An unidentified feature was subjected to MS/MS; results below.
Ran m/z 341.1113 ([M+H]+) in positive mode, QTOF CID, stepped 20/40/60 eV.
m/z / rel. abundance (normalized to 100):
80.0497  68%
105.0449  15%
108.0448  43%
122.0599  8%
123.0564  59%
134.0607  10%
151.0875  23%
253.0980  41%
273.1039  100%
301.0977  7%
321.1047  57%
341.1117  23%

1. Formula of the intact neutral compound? C16H15F3N2O3
2. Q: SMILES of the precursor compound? c1(O)cc(CNC(=O)C(C)Oc2ccccc2C(F)(F)F)ccn1
